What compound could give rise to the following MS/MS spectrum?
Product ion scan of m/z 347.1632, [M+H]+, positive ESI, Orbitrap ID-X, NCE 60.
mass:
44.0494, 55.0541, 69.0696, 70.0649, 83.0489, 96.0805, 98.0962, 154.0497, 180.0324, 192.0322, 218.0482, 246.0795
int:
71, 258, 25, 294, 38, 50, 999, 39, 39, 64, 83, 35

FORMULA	C18H23ClN4O
SMILES	Clc1cnc2nc(NC3CCN(CC4CCOC4)CC3)ccc2c1
